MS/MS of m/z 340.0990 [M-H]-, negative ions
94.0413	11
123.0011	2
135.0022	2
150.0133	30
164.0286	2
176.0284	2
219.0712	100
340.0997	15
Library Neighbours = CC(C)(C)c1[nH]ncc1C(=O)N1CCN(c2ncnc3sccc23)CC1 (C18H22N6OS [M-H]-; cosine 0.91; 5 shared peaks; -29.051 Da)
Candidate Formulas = C16H21Cl2N3O (+0.3 ppm), C15H15N7OS (+1.2 ppm), C7H19F4N7S2 (-4.9 ppm), C13H21ClFNO6 (+6.3 ppm), C12H25ClN3O2PS (-9.0 ppm); 73 CHNOPSFCl formulas within 10 ppm
Formula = C15H15N7OS
Groups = urea; piperazine; thiophene; pyrimidine
Smiles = O=C(Nc1ccncn1)N1CCN(c2ncnc3sccc23)CC1
Name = N-(pyrimidin-4-yl)-4-{thieno[2,3-d]pyrimidin-4-yl}piperazine-1-carboxamide
Instrument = Bruker timsTOF Pro 2
Collision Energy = 20/40/60 eV combined
Ccs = 185.1
